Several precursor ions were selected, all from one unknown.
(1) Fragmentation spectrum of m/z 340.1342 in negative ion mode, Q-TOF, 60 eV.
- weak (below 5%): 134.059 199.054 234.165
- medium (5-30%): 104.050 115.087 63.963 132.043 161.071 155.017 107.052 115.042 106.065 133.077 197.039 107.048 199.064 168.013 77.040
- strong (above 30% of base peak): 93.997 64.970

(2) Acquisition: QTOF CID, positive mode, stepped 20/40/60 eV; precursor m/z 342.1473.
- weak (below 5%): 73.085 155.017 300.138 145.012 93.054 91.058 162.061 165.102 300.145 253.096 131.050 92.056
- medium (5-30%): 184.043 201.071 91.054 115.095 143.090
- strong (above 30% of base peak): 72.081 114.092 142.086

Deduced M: 341.1415 from 340.1342 as [M-H]-, 341.1400 from 342.1473 as [M+H]+.
formula: C15H23N3O4S
fragments: from the [M-H]- precursor, 115.087 C5H11N2O-; 104.050 C7H6N-; 93.997 CH4NO2S-; 64.970 HO2S-; 63.963 O2S-
smiles: CNS(=O)(=O)c1cccc(CNC(=O)C(NC(C)=O)C(C)C)c1
